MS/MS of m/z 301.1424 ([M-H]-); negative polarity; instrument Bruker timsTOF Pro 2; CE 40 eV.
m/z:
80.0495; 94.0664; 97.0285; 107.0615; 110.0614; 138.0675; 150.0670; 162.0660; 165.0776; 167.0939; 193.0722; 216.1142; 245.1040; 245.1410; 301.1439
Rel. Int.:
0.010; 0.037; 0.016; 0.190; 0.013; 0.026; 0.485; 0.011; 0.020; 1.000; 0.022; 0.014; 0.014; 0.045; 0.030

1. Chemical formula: C14H18N6O2
2. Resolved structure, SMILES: CNc1ccc(C(=O)N2CCCCC2c2nc(=O)[nH][nH]2)cn1
